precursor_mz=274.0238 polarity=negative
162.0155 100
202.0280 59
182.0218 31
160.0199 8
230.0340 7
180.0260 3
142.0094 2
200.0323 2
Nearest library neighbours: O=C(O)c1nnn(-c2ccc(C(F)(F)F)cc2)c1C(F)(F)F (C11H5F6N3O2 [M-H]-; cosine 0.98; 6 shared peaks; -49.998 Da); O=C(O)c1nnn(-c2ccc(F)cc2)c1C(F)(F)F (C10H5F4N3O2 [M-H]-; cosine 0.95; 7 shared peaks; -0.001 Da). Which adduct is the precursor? [M-H]-. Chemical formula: C10H5F4N3O2. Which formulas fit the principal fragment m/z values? 230.0340 C9H4F4N3-. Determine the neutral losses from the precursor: CO2 (carbon dioxide) to 230.0340. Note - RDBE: 8. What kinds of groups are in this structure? carboxylic acid; benzene ring; trifluoromethyl; aryl fluoride. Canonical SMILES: O=C(O)c1nnn(-c2cccc(F)c2)c1C(F)(F)F. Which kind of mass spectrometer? Orbitrap ID-X. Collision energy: 20% (normalized).
